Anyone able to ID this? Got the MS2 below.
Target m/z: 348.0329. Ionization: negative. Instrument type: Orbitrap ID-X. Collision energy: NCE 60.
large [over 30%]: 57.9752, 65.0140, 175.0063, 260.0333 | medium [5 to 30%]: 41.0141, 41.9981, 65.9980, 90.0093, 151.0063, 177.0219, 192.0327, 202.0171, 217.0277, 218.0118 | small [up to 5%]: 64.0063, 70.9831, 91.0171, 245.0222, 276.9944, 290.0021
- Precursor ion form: [M-H]-
- Suggest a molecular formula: C14H12ClN5O2S
- Give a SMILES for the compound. NC(=O)C(C)Sc1nc2c(cnn2-c2cccc(Cl)c2)c(=O)[nH]1
- Record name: HS38
